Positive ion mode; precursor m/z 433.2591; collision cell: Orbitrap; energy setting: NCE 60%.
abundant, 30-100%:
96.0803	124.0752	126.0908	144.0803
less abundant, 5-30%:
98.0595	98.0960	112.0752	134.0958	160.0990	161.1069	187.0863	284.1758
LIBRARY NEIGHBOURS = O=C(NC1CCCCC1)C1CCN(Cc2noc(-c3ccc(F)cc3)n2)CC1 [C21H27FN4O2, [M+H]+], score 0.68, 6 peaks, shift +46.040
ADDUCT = [M+H]+
CANDIDATE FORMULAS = C21H33ClN8 (+0.4 ppm), C22H37FO7 (-1.2 ppm), C26H32N4O2 (-1.6 ppm), C21H40F4S2 (+2.5 ppm), C22H41Cl2F3 (-4.4 ppm); 45 CHNOPSFCl formulas within 5 ppm
FORMULA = C26H32N4O2
GROUPS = amide, tertiary amine, benzene ring, indole, piperidine
SMILES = Cc1cc(C)cc(NC(=O)CN2CCC(C(=O)NCCc3c[nH]c4ccccc34)CC2)c1
